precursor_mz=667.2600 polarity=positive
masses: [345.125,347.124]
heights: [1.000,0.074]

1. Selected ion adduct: [2M+Na]+
2. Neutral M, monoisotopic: 322.1351
3. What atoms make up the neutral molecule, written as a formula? C16H22N2O3S
4. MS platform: Bruker timsTOF Pro 2
5. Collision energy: 40 eV
6. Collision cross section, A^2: 259.3
